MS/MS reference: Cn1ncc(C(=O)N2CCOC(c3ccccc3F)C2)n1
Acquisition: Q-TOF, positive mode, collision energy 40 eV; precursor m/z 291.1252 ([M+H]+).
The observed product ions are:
83.0247 / 10
103.0549 / 2
109.0462 / 8 "C7H6F+"
110.0354 / 100 "C4H4N3O+"
115.0550 / 2
127.0552 / 2 "C7H8FO+"
135.0615 / 3 "C9H8F+"
136.0571 / 2 "C8H7FN+"
146.0537 / 2 "C10H7F+"
147.0611 / 2 "C10H8F+"
148.0571 / 3 "C9H7FN+"
150.0719 / 2 "C9H9FN+"
154.0622 / 5 "C6H8N3O2+"
164.0882 / 2 "C10H11FN+"
Ion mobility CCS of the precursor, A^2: 162.9
